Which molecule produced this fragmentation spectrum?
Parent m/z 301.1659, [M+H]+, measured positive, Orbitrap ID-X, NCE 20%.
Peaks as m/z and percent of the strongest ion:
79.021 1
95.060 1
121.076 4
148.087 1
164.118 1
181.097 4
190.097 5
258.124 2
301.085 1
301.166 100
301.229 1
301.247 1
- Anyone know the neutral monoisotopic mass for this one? 300.1586
- Best-matching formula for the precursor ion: C16H21N4O2+
- What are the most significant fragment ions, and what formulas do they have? 190.097 C10H12N3O+, 181.097 C9H13N2O2+, 121.076 C7H9N2+
- Which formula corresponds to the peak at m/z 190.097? C10H12N3O+
- Neutral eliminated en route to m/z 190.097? C6H9NO
- Proposed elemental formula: C16H20N4O2
- How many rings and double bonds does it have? 9
- Does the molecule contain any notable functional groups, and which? amide, pyridine, piperazine
- Propose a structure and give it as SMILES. CC(C)c1cc(C(=O)N2CCN(c3ccccn3)CC2)no1
